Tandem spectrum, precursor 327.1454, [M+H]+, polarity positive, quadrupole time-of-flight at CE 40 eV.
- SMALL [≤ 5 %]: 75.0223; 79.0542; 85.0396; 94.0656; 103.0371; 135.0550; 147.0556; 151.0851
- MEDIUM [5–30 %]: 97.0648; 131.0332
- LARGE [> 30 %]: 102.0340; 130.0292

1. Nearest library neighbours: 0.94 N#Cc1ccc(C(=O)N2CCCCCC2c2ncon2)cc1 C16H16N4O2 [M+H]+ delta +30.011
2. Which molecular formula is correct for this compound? C17H18N4O3
3. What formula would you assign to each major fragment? 130.0292 C8H4NO+, 102.0340 C7H4N+, 97.0648 C6H9O+
4. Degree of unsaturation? 11
5. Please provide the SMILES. Cc1noc(C(NC(=O)c2cccc(C#N)c2)C2CCOCC2)n1
6. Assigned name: 3-cyano-N-[(3-methyl-1,2,4-oxadiazol-5-yl)(oxan-4-yl)methyl]benzamide
